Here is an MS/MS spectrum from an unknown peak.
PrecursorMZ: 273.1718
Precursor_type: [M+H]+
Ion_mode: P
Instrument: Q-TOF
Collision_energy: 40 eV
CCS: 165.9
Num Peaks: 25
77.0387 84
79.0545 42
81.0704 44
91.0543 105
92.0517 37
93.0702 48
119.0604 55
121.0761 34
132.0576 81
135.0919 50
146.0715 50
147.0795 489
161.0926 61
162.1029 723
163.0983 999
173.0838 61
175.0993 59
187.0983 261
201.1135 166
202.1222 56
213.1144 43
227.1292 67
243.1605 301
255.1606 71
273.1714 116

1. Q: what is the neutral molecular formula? C15H20N4O
2. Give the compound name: N-(2-cyclopropyloxolan-3-yl)-1,3-dimethyl-1H-pyrazolo[3,4-b]pyridin-4-amine
3. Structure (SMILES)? Cc1nn(C)c2nccc(NC3CCOC3C3CC3)c12
